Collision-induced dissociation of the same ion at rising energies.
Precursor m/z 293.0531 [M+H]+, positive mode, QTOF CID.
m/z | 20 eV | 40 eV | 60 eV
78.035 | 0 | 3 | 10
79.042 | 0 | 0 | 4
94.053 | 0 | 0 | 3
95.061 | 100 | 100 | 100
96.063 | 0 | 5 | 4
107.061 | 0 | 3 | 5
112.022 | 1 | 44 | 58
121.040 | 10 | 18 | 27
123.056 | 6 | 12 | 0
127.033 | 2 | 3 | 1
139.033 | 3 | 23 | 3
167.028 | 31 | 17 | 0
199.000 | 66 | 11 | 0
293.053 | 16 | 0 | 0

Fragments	199.000 C7H7N2OS2+; 167.028 C7H7N2OS+; 139.033 C6H7N2S+; 123.056 C6H7N2O+; 121.040 C6H5N2O+; 95.061 C5H7N2+
Formula	C12H12N4OS2
Smiles	O=C(CSc1nnc(C2CC2)s1)Nc1ccncc1
Name	2-[(5-cyclopropyl-1,3,4-thiadiazol-2-yl)sulfanyl]-N-(pyridin-4-yl)acetamide
